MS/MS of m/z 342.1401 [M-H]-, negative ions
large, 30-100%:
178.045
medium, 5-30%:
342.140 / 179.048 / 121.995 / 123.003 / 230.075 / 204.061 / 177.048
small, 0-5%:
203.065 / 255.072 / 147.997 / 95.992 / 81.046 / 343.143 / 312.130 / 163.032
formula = C17H21N5OS
groups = thiophene, pyrazole, pyrimidine
smiles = CCc1nc(NC2CCCOC2c2cnn(C)c2)c2ccsc2n1
name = 2-ethyl-N-[(2R,3S)-2-(1-methyl-1H-pyrazol-4-yl)oxan-3-yl]thieno[2,3-d]pyrimidin-4-amine
instrument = Bruker timsTOF Pro 2
collision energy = 40 eV
ccs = 184.0
